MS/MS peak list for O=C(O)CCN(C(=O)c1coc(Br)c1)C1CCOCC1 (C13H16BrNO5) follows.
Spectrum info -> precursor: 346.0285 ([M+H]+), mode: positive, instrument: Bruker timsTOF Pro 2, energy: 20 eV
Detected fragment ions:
83.050 5
85.065 9
114.092 13
172.924 22
201.950 12
203.965 3
243.961 100
261.971 45
286.008 6
328.018 18
346.029 17
Ion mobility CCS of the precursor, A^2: 168.7
